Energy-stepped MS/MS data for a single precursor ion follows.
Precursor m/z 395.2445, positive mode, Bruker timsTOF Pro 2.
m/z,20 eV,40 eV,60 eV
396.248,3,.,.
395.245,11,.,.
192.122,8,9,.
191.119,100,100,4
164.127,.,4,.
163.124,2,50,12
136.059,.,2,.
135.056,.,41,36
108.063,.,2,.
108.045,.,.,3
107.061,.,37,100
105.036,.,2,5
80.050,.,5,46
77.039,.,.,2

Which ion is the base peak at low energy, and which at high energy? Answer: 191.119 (C11H15N2O+) and 107.061 (C6H7N2+), respectively.
adduct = [M+H]+
fragments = 191.119 C11H15N2O+; 163.124 C10H15N2+; 135.056 C7H7N2O+; 107.061 C6H7N2+; 80.050 C5H6N+
formula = C23H30N4O2
smiles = CC(C)Cn1ncc(C(=O)N2CCCN(C(=O)c3ccccc3)CC2)c1C1CC1
